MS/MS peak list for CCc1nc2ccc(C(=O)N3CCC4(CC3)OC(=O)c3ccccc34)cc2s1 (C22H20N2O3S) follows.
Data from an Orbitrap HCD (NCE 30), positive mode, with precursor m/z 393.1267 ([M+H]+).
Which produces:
#Ion m/z, RelativeIntensity, Ion
190.032, 1000, C10H8NOS+
393.127, 96, C22H21N2O3S+
186.092, 70, C12H12NO+
207.059, 58, C10H11N2OS+
169.065, 56, C12H9O+
